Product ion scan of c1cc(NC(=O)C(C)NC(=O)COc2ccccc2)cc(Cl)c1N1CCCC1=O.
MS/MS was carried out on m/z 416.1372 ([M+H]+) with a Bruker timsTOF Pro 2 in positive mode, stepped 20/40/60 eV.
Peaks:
77.0390 0.13 <C6H5+>; 79.0549 0.05 <C6H7+>; 107.0497 0.28 <C7H7O+>; 121.0752 0.12; 150.0921 0.07 <C9H12NO+>; 175.0872 0.13 <C10H11N2O+>; 176.0948 0.29; 178.0868 0.25 <C10H12NO2+>; 206.0815 0.05 <C11H12NO3+>; 211.0639 1.00 <C10H12ClN2O+>; 416.1386 0.03 <C21H23ClN3O4+>
Ion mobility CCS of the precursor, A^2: 192.6
